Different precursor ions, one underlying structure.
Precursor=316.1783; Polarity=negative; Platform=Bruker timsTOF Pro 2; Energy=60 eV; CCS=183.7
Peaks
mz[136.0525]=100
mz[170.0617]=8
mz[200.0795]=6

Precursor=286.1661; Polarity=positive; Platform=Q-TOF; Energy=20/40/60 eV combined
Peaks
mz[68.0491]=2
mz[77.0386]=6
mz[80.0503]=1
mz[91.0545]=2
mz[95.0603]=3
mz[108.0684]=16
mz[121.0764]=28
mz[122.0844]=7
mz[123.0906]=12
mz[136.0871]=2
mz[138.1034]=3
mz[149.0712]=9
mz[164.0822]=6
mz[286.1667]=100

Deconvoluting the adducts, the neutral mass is 317.1856 from 316.1783 as [M-H]-, 317.1850 from 286.1661 as [M+H-CH3OH]+.
Which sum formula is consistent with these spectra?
C16H23N5O2
Major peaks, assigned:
from the [M-H]- precursor, 136.0525 C6H6N3O-
What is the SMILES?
C(C)c1nnc(C)cc1C(=O)Nc1c(C)nn(CCOC)c1C
